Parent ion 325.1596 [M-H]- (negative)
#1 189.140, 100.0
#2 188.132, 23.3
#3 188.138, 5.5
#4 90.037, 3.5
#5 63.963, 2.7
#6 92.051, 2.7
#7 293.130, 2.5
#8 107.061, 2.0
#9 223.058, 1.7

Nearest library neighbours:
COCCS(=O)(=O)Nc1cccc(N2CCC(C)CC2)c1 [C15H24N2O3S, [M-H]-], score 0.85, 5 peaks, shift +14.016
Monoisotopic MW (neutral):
326.1664
Candidate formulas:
C16H26N2O3S (+1.4 ppm), C13H27FN2O4S (-2.1 ppm), C13H28Cl2N4O (+8.8 ppm), C11H24F2N6OS (-9.7 ppm); 38 CHNOPSFCl formulas within 10 ppm
Deduce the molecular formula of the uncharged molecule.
C16H26N2O3S
Looking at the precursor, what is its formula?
C16H25N2O3S-
Note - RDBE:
5
Identify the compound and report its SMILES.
COC(C)CS(=O)(=O)Nc1cccc(N2CCCCCC2)c1
MS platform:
Bruker timsTOF Pro 2
Energy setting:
60 eV
CCS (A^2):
180.8
